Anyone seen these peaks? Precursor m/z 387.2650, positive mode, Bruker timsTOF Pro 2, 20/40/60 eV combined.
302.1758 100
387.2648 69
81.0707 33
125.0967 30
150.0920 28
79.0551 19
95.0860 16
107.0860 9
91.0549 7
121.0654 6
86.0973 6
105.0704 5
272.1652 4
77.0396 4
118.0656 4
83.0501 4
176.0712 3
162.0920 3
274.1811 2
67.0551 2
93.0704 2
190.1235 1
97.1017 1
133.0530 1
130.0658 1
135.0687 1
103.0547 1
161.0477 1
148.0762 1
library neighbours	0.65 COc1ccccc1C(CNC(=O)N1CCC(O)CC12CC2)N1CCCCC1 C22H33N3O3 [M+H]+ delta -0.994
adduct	[M+H]+
formula	C23H34N2O3
precursor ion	C23H35N2O3+
fragments	302.1758 C18H24NO3+, 150.0920 C9H12NO+, 125.0967 C8H13O+, 81.0707 C6H9+, 79.0551 C6H7+
diagnostic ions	91.0549 = benzyl/tropylium
groups	amide; methoxy; tertiary amine; benzene ring; piperidine
name	4-cyclopropyl-N-[2-(2-methoxyphenyl)-2-(piperidin-1-yl)ethyl]oxane-4-carboxamide
smiles	COc1ccccc1C(CNC(=O)C1(C2CC2)CCOCC1)N1CCCCC1
